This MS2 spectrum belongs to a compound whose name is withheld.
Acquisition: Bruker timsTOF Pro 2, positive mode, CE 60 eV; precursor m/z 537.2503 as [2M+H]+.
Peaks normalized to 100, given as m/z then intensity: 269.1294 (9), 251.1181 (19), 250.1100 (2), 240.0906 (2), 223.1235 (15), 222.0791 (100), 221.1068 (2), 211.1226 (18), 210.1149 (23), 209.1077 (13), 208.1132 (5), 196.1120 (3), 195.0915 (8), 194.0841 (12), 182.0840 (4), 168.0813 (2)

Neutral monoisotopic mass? 268.1212. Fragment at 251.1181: C16H15N2O+. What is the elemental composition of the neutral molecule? C16H16N2O2. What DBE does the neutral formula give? 10. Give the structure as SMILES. CCn1c2ccccc2c2cc(NC(=O)CO)ccc21.
